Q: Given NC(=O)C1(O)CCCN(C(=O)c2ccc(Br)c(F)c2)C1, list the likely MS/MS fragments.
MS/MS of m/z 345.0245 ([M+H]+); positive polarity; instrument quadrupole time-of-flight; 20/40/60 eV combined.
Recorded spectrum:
84.081:25 94.022:47 127.087:58 172.940:400 200.936:999 300.003:423 345.024:293
